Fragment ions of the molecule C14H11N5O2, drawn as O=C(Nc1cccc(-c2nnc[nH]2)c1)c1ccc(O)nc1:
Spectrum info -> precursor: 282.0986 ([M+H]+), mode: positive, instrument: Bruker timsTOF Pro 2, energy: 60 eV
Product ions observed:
above 30% of base peak: [92.050; 94.029; 119.061; 122.024]
5-30%: [66.034; 90.035; 107.061; 117.046; 118.053; 133.065; 134.072; 161.083]
